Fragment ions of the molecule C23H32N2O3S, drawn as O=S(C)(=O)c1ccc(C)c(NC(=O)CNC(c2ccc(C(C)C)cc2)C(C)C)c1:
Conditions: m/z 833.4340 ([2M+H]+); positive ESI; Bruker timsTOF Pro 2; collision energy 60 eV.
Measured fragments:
30-100% | 175.1487,243.0795
5-30% | 133.1015,186.0595
0-5% | 105.0702,147.1163
Ion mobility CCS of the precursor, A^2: 288.8
